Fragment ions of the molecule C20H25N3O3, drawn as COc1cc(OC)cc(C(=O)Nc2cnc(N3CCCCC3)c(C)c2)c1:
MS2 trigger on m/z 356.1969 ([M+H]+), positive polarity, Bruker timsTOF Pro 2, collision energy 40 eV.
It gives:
Mass, Intensity, Annotation
356.1980, 100, C20H26N3O3+
354.1823, 75, 
300.1353, 55, C16H18N3O3+
165.0556, 36, C9H9O3+
326.1515, 29, C18H20N3O3+
288.1356, 24, C15H18N3O3+
298.1197, 12, C16H16N3O3+
312.1356, 11, C17H18N3O3+
151.0399, 9, C8H7O3+
271.1093, 9, C15H15N2O3+
287.1276, 4, C15H17N3O3+
CCS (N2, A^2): 198.0
